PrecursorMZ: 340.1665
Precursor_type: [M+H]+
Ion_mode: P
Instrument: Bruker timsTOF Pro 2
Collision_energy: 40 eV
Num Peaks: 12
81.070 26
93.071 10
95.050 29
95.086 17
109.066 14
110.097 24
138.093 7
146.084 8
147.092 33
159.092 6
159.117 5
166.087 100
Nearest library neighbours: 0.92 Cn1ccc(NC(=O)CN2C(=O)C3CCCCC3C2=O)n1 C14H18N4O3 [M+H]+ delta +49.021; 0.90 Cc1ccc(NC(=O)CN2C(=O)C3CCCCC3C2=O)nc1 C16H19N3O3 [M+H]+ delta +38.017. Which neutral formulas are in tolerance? C16H22FN3O4 (-0.6 ppm), C18H26ClNO3 (-2.6 ppm), C19H21N3O3 (+2.7 ppm), C17H23F2N3S (+3.4 ppm), C13H23F2N3O5 (-4.0 ppm); 45 CHNOPSFCl formulas within 10 ppm. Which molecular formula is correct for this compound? C19H21N3O3. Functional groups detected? amide, imide, benzene ring, indole. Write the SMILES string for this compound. Cc1cc2cc(NC(=O)CN3C(=O)C4CCCCC4C3=O)ccc2[nH]1.
